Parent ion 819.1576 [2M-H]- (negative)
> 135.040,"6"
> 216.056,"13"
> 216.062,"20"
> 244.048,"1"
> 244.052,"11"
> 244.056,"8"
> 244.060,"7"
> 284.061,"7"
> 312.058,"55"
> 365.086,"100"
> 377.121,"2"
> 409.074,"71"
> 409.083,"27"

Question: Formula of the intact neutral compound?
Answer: C20H12F2N4O4
Question: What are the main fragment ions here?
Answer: 244.052 C15H6N3O-
Question: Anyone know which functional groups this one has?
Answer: carboxylic acid; lactam; benzene ring; aryl fluoride
Question: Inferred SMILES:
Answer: O=C1CCC2(C(=O)O)N1c1cc(F)ccc1-c1nc(=O)c(-c3ccc(F)cc3)nn12
Question: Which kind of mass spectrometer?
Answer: Bruker timsTOF Pro 2
Question: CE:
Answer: 20/40/60 eV combined
Question: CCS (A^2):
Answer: 266.9
